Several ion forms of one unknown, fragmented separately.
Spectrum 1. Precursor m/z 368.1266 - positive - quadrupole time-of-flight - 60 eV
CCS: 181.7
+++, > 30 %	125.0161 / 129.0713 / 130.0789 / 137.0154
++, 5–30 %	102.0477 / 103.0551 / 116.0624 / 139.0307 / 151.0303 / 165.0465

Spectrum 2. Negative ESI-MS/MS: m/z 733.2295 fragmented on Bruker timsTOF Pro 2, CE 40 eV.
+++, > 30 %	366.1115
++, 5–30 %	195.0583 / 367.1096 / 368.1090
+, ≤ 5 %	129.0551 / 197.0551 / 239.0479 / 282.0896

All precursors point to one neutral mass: 367.1193 from 368.1266 as [M+H]+, 367.1184 from 733.2295 as [2M-H]-.
formula: C18H22ClNO5
fragments: from the [2M-H]- precursor, 366.1115 C18H21ClNO5-; 282.0896 C14H17ClNO3-; 195.0583 C11H12ClO-
smiles: O=C(O)CC1CN(C(=O)C2(c3ccc(Cl)cc3)CCOCC2)CCO1
